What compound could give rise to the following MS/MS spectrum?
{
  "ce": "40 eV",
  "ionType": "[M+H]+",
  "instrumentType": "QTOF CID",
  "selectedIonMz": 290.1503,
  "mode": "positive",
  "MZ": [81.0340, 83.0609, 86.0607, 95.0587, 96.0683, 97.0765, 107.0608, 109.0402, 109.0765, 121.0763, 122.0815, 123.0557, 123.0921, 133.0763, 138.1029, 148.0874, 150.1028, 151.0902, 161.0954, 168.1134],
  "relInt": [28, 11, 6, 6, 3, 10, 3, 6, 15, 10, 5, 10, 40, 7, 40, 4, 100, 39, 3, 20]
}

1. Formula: C15H19N3O3
2. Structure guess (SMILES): Cn1ccnc1C1OCCC1NC(=O)CCc1ccco1
